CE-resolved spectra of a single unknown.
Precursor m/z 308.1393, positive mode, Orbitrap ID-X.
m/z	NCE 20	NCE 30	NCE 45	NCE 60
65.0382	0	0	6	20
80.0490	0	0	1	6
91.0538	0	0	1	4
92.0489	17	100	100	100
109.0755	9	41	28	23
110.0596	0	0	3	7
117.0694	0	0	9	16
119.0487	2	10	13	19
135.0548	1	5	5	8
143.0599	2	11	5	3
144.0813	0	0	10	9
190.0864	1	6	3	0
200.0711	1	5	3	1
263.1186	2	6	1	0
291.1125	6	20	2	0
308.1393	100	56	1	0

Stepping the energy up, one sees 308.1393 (C18H18N3O2+) lose its lead to 92.0489 (C6H6N+).
adduct	[M+H]+
fragments	291.1125 C18H15N2O2+, 144.0813 C10H10N+, 109.0755 C6H9N2+, 92.0489 C6H6N+
formula	C18H17N3O2
smiles	Cc1ccc(-c2cc(CC(=O)NCc3cccnc3)no2)cc1
